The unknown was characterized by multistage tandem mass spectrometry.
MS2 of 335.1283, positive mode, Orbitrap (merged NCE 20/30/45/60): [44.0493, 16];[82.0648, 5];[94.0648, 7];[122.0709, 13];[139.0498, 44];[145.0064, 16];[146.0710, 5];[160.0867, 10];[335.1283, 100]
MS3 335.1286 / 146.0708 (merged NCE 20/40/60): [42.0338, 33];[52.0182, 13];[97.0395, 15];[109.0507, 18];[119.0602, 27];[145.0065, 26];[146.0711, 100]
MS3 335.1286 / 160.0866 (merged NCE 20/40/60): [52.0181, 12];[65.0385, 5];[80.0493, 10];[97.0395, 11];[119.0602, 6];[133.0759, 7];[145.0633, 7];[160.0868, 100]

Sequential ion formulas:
C14H19N6O2S+, minus C6H11N3O2S gives C8H8N3+
C14H19N6O2S+, minus C5H9N3O2S gives C9H10N3+
Question: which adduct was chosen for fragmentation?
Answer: [M+H]+
Question: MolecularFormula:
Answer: C14H18N6O2S
Question: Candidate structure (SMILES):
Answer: Cn1cc(S(=O)(=O)N2CC3CN(c4cnccn4)CC3C2)cn1
